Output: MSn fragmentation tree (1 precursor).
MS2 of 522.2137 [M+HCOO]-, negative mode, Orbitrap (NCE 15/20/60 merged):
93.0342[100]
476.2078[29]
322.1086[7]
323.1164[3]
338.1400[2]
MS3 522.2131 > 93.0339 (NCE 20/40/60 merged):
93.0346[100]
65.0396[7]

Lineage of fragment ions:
C29H32NO8- -(C23H27NO7)-> C6H5O-
Formula	C28H31NO6
Smiles	COc1ccc(C2C(C(=O)OCCOc3ccccc3)=C(C)NC3=C2C(=O)CC(C)(C)C3)cc1O
